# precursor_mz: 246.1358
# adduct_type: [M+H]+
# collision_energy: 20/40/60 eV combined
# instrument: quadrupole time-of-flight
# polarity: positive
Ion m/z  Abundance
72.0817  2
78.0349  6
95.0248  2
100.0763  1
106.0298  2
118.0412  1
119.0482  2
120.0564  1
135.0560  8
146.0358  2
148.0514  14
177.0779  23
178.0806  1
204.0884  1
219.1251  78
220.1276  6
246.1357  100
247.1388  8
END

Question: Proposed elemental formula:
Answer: C12H15N5O
Question: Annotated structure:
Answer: CC(C)N(C)C(=O)c1ccc(-n2cncn2)nc1
Question: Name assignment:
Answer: N-methyl-N-(propan-2-yl)-6-(1H-1,2,4-triazol-1-yl)pyridine-3-carboxamide
